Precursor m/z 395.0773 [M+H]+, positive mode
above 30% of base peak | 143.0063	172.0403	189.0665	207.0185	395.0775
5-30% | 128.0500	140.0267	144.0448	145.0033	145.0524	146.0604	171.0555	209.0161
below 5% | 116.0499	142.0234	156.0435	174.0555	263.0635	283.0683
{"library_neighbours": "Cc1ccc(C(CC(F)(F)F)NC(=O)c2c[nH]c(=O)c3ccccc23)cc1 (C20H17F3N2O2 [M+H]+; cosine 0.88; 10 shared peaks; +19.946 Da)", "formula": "C19H14ClF3N2O2", "precursor_ion": "C19H15ClF3N2O2+", "rdbe": "12", "groups": "amide; benzene ring; pyridine; trifluoromethyl; aryl chloride", "smiles": "O=C(NC(CC(F)(F)F)c1ccc(Cl)cc1)c1c[nH]c(=O)c2ccccc12", "instrument": "Bruker timsTOF Pro 2", "collision_energy": "40 eV", "ccs": "193.0"}
